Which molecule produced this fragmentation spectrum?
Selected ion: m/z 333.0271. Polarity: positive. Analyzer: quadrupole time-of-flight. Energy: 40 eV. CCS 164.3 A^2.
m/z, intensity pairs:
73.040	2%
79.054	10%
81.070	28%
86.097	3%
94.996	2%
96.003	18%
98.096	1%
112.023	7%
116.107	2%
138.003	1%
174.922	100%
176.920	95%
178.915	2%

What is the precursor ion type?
[M+H]+
Molecular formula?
C12H17BrN2O2S
Propose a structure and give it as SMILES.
CC(CO)(NC(=O)NCc1ccc(Br)s1)C1CC1
